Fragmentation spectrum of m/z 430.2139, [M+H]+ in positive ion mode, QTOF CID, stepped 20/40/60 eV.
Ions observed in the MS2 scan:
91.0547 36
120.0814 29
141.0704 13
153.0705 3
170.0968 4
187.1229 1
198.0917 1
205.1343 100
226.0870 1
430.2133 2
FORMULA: C26H27N3O3
SMILES: CN(C(=O)CNC(=O)Cc1cccc2ccccc12)C1CCN(Cc2ccccc2)C1=O
NAME: N-(1-benzyl-2-oxopyrrolidin-3-yl)-N-methyl-2-[2-(naphthalen-1-yl)acetamido]acetamide
